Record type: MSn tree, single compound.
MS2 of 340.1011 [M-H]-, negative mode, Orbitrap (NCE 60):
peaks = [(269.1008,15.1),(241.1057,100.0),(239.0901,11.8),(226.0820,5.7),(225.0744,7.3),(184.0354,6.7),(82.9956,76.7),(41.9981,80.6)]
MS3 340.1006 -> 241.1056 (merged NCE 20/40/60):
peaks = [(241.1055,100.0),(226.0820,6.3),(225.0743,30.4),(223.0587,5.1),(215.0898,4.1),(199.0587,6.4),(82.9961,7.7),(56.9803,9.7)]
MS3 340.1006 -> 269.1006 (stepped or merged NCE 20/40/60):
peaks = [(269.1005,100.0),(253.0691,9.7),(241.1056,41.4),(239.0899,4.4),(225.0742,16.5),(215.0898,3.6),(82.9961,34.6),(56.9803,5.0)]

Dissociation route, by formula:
C19H18NO3S- -(C3HNO3)-> C16H17S-
C19H18NO3S- -(C2HNO2)-> C17H17OS-
Which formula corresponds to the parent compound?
C19H19NO3S
Q: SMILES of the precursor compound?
c1cc(C(C)(C)C)ccc1C1NC(=O)C(O)=C1C(=O)c1cccs1
